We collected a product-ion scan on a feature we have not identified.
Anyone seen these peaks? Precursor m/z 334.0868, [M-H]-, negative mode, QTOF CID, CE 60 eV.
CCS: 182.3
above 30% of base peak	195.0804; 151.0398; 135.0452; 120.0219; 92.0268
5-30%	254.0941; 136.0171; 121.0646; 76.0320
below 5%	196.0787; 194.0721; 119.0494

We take [M-H]-, so the intact neutral weighs 334.0868 + 1.0073 = 335.0941 Da.
75 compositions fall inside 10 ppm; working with C15H17N3O4S (+0.3 ppm; RDBE 9).
Top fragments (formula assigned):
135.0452 C8H7O2-, loss of C7H9N3O2S
119.0494 C8H7O-, loss of C7H9N3O3S
76.0320 C6H4-, loss of C9H12N3O4S
Substructures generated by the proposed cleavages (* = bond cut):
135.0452 *c1ccc(C(=O)OC)cc1
76.0320 *c1ccc(*)cc1
Top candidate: methyl 4-{[6-(dimethylamino)pyridin-3-yl]sulfamoyl}benzoate, C15H17N3O4S, SMILES COC(=O)c1ccc(S(=O)(=O)Nc2ccc(N(C)C)nc2)cc1
